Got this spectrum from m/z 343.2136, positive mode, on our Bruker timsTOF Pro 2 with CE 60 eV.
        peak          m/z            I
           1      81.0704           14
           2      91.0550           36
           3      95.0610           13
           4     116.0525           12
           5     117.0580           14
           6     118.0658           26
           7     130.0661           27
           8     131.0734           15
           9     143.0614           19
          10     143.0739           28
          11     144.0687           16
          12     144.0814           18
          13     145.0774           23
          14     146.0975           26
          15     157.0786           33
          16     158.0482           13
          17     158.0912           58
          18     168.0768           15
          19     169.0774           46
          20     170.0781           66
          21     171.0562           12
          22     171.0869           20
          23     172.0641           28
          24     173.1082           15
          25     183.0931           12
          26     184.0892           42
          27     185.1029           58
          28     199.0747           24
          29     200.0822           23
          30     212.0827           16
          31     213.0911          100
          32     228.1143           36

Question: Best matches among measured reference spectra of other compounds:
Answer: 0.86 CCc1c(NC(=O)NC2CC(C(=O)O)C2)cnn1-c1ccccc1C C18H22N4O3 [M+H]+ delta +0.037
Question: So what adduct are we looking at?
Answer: [M+H]+
Question: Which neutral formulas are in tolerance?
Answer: C19H26N4O2 (+2.2 ppm), C17H31N2O3P (-2.6 ppm), C15H32ClFN2O3 (-6.5 ppm), C14H24F2N8 (-8.4 ppm), C9H30N10S2 (-9.7 ppm); 33 CHNOPSFCl formulas within 10 ppm
Question: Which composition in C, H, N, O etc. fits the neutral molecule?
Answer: C19H26N4O2
Question: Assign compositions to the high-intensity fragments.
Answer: 228.1143 C13H14N3O+, 184.0892 C11H10N3+, 169.0774 C11H9N2+
Question: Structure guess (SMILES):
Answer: CCc1c(NC(=O)NC2CCCCC2O)cnn1-c1ccccc1C
